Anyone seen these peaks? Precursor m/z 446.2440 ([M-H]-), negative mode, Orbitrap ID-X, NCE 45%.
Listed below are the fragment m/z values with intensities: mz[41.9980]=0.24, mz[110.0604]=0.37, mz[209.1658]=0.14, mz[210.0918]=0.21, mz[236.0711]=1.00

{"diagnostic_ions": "41.9980 = cyanate", "formula": "C27H33N3O3", "groups": "amide, urea, benzene ring, piperidine", "smiles": "CC1CCN(C(=O)C2CCN(C(=O)Nc3cccc(-c4ccc5c(c4)CCO5)c3)CC2)CC1"}
